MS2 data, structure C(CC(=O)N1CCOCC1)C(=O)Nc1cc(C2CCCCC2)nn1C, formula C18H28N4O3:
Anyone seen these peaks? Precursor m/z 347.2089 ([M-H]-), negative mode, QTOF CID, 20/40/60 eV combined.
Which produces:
abundant, above 30% of base peak	232.1462 [C13H18N3O-]; 260.1416 [C14H18N3O2-]; 347.2100 [C18H27N4O3-]
less abundant, 5-30%	163.1119; 178.1353 [C10H16N3-]
low abundance, below 5%	216.1508 [C13H18N3-]
